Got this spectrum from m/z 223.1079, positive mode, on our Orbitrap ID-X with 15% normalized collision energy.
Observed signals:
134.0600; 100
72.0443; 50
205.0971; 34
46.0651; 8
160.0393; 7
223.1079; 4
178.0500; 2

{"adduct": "[M+H]+", "neutral_mass": "222.1004", "fragments": "205.0971 C11H13N2O2+; 160.0393 C9H6NO2+; 134.0600 C8H8NO+; 72.0443 C3H6NO+; 46.0651 C2H8N+", "formula": "C11H14N2O3", "groups": "carboxylic acid, urea, benzene ring", "smiles": "Cc1ccc(NC(=O)N(C)C)c(C(=O)O)c1"}
